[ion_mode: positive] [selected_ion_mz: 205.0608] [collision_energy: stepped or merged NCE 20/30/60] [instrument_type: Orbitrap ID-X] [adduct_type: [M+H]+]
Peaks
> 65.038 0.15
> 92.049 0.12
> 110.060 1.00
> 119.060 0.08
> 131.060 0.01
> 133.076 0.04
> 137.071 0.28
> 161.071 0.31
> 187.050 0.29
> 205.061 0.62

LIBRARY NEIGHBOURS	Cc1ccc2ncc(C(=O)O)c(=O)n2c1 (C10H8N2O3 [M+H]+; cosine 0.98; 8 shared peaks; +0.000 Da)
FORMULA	C10H8N2O3
FRAGMENTS	187.050 C10H7N2O2+, 161.071 C9H9N2O+, 133.076 C8H9N2+, 119.060 C7H7N2+
SMILES	Cc1ccn2c(=O)c(C(=O)O)cnc2c1
NAME	8-methyl-4-oxo-4H-pyrido[1,2-a]pyrimidine-3-carboxylic acid
